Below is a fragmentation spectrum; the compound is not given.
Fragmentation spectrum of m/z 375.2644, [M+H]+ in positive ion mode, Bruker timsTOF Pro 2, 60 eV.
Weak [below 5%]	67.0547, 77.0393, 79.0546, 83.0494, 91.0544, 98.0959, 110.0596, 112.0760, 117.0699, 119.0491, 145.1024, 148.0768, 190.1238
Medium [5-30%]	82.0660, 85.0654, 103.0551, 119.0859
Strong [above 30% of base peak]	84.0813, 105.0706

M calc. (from [M+H]+): 375.2644 - 1.0073 = 374.2571 Da
formula_candidates=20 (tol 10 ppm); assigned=C22H34N2O3; error=+0.5 ppm; rdbe=7
Subformula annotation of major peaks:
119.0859 C9H11+, loss of C13H24N2O3
105.0706 C8H9+, loss of C14H26N2O3
85.0654 C5H9O+, loss of C17H26N2O2
84.0813 C5H10N+, loss of C17H25NO3; tetrahydropyridinium (piperidine type)
82.0660 C5H8N+, loss of C17H27NO3
79.0546 C6H7+, loss of C16H28N2O3
77.0393 C6H5+, loss of C16H30N2O3; phenyl
Bond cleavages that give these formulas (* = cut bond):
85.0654 *CC1CCCO1
84.0813 *C1CCN(*)CC1
82.0660 *C1CCN(*)CC1
79.0546 *c1ccc(*)cc1
In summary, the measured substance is Cc1ccc(C(C)(C)CNC(=O)N2CCC(OCC3CCCO3)CC2)cc1, of composition C22H34N2O3.
